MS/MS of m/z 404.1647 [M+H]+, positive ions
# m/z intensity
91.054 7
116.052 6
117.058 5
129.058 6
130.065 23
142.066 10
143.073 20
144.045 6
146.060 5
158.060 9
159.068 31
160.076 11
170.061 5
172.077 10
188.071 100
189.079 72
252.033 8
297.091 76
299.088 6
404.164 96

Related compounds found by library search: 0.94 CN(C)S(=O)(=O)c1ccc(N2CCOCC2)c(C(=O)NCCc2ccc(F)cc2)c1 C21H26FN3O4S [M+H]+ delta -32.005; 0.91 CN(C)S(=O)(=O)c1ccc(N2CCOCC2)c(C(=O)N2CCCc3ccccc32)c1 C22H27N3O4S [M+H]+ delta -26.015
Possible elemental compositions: C23H24F3NS (-1.8 ppm), C20H25N3O4S (+2.1 ppm), C15H29ClF2N3O3P (-7.2 ppm), C16H29Cl2F2N3O2 (-7.6 ppm); 120 CHNOPSFCl formulas within 10 ppm
Deduce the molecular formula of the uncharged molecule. C20H25N3O4S
Which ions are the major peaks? 297.091 C13H17N2O4S+, 189.079 C11H11NO2+, 188.071 C11H10NO2+, 159.068 C10H9NO+, 130.065 C9H8N+
Telltale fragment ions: 91.054 = benzyl/tropylium
Detected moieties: amide; aniline nitrogen; sulfonamide; benzene ring; morpholine
Proposed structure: CN(C)S(=O)(=O)c1ccc(N2CCOCC2)c(C(=O)NCc2ccccc2)c1
MS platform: Bruker timsTOF Pro 2
Collision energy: stepped 20/40/60 eV
CCS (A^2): 201.0
